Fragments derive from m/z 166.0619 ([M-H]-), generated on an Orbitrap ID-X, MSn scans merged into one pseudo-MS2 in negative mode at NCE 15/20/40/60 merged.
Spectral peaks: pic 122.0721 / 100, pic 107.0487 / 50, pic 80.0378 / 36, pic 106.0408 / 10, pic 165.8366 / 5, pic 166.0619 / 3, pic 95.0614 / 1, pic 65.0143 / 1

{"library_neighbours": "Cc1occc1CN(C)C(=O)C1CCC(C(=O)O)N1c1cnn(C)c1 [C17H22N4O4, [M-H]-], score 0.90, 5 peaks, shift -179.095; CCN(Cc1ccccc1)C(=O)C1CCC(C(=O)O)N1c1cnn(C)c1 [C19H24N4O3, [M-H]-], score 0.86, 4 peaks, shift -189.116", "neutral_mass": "167.0695", "formula": "C7H9N3O2", "rdbe": "5", "smiles": "O=C(O)C1Cc2nc[nH]c2CN1", "name": "Spinacine"}
